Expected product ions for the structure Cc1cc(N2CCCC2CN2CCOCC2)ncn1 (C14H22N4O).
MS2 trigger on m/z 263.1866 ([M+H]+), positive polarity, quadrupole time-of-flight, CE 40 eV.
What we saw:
peak               m/z                relative abundance
1                  93.0450            2
2                  110.0717           2
3                  122.0716           18
4                  134.0715           8
5                  135.0792           8
6                  148.0873           18
7                  163.1106           4
8                  164.1182           2
9                  176.1186           100
